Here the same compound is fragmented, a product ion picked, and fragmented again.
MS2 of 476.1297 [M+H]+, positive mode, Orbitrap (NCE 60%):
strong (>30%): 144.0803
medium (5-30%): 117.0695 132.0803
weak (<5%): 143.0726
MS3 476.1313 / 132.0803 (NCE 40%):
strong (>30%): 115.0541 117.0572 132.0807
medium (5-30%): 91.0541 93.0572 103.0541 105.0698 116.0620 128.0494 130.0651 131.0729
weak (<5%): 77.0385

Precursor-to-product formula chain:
C22H26N3O5S2+, minus C13H16N2O5S2 gives C9H10N+
FORMULA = C22H25N3O5S2
SMILES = CC(=O)Nc1ccc(S(=O)(=O)C2CS(=O)(=O)CC2NCCc2c[nH]c3ccccc23)cc1
